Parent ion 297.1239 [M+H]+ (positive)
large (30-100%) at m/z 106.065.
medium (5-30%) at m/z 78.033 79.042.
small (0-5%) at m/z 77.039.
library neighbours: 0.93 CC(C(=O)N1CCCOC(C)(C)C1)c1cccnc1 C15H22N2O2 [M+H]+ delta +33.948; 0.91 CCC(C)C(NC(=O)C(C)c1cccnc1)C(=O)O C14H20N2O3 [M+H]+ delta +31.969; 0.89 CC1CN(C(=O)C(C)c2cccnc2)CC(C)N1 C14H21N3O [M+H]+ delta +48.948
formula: C17H16N2O3
groups: ester; lactam; benzene ring; pyridine
smiles: CCc1cnccc1C(=O)Oc1ccc2c(c1)NC(=O)CC2
instrument: Bruker timsTOF Pro 2
collision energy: 60 eV
ccs: 181.9
